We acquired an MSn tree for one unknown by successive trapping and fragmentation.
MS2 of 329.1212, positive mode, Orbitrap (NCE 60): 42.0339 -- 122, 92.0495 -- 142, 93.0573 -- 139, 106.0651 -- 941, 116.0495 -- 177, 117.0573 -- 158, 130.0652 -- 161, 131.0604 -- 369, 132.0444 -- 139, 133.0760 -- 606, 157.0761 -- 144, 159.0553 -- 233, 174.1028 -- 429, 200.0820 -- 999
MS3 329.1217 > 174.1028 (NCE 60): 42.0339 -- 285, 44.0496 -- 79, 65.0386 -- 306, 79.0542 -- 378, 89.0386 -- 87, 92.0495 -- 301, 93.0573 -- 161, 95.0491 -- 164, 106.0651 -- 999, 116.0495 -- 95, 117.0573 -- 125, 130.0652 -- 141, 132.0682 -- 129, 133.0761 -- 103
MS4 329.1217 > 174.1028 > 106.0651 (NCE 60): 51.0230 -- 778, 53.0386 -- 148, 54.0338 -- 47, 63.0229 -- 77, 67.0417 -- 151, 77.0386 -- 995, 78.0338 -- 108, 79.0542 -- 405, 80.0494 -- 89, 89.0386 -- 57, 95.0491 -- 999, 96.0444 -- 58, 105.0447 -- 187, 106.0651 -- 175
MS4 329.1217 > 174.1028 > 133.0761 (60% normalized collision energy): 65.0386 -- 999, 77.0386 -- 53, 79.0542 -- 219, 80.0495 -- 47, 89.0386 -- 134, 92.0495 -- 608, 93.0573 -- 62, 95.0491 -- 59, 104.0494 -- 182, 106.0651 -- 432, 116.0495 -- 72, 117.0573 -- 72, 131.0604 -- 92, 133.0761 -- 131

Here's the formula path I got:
C17H15F2N4O+ -(C7H3F2NO)-> C10H12N3+ -(C2H3N)-> C8H9N2+
ADDUCT: [M+H]+
FORMULA: C17H14F2N4O
CLASS: Pyrazoles
SMILES: Cc1cc(NC(=O)Nc2ccc(F)c(F)c2)n(-c2ccccc2)n1
